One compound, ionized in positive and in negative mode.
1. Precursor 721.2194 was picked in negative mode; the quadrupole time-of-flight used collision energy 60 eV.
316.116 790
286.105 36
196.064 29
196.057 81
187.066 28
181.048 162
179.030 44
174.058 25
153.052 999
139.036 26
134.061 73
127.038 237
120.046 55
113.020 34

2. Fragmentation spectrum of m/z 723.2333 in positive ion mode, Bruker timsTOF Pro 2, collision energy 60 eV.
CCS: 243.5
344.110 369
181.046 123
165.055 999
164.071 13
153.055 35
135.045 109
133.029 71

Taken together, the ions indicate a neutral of 361.1133 from 721.2194 as [2M-H]-; 361.1130 from 723.2333 as [2M+H]+.
1. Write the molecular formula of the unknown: C19H17F2NO4
2. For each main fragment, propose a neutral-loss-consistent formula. from the [2M-H]- precursor, 316.116 C18H16F2NO2-, 286.105 C17H14F2NO-, 153.052 C9H7F2-, 134.061 C8H8NO-
3. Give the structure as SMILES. COc1ccc(CNC(=O)C2CC2c2ccc(F)c(F)c2)cc1C(=O)O
